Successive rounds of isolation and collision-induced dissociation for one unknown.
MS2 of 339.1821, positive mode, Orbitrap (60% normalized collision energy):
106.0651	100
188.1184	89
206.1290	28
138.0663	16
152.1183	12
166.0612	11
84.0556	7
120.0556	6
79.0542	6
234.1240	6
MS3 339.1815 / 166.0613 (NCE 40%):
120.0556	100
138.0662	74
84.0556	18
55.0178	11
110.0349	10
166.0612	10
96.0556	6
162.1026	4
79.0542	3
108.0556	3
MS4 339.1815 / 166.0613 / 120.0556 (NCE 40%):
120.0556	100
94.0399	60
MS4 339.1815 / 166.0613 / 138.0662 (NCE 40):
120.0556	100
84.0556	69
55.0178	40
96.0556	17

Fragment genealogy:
C19H23N4O2+, minus C12H15N gives C7H8N3O2+, minus CH2O2 gives C6H6N3+
C19H23N4O2+, minus C12H15N gives C7H8N3O2+, minus CO gives C6H8N3O+
Give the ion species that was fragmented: [M+H]+
Molecular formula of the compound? C19H22N4O2
Annotated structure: O=C(Nc1cc(C2CCCC2)[nH]n1)C1CC(=O)N(c2ccccc2)C1
